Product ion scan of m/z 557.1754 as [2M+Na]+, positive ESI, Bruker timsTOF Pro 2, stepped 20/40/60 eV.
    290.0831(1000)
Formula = C13H17NO3S
Fragments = 290.0831 C13H17NNaO3S+
Smiles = CC(C)c1ccsc1C(=O)N1CCC(C(=O)O)C1
